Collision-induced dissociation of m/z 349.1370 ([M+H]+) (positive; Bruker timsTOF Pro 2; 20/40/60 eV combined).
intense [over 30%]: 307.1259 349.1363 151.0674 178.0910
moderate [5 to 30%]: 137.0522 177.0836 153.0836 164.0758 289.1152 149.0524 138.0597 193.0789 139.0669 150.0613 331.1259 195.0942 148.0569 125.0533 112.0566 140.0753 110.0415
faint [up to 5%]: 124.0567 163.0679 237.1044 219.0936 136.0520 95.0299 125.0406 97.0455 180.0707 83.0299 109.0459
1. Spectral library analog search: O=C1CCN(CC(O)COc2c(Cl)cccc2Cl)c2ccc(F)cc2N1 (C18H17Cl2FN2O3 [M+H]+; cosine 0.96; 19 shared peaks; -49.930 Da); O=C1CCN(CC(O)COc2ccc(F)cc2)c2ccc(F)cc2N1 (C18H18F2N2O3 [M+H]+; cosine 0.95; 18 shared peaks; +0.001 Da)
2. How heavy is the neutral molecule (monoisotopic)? 348.1285
3. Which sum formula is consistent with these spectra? C18H18F2N2O3
4. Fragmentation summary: 331.1259 C18H17F2N2O2+, 307.1259 C16H17F2N2O2+, 289.1152 C16H15F2N2O+, 139.0669 C7H8FN2+, 136.0520 C8H8O2+
5. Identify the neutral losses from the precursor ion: H2O (water) to 331.1259
6. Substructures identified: lactam, alcohol, aniline nitrogen, benzene ring, aryl fluoride
7. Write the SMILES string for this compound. O=C1CCN(CC(O)COc2ccccc2F)c2ccc(F)cc2N1
